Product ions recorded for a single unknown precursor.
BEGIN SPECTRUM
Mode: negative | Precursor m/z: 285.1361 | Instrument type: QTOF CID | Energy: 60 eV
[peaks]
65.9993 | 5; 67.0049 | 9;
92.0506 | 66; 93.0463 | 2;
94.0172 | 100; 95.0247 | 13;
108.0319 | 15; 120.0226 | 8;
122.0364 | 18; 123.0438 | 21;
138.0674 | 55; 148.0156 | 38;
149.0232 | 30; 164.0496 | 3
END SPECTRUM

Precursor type [M-H]-; M(neutral) = 285.1361 + 1.0073 = 286.1434 Da.
With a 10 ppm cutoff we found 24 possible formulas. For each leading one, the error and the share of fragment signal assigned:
C15H18N4O2 +1.4 ppm, 100%
C13H23N2O3P -4.4 ppm, 99%
C10H19ClN8 +4.4 ppm, 97%
C14H23ClN2O2 -5.0 ppm, 100%
C8H15FN10O +6.8 ppm, 98%
Coverage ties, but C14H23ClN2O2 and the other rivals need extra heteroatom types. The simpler C15H18N4O2 is right (+1.4 ppm; RDBE 9).
Fragment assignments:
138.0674 C6H8N3O-, loss of C9H9NO
122.0364 C5H4N3O-, loss of C10H13NO
108.0319 C5H4N2O-, loss of C10H13N2O
95.0247 C4H3N2O-, loss of C11H14N2O
94.0172 C4H2N2O-, loss of C11H15N2O
92.0506 C6H6N-, loss of C9H11N3O2
67.0049 C3HNO-, loss of C12H16N3O
65.9993 C3NO-, loss of C12H17N3O
Substructures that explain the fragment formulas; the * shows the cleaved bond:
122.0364 *Oc1cc(N(*)C)ncn1
108.0319 *COc1cc(*)ncn1
95.0247 *Oc1cc(*)ncn1
94.0172 *Oc1cc(*)ncn1
Note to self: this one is CCOc1cc(N(C)CC(=O)Nc2ccccc2)ncn1, C15H18N4O2.
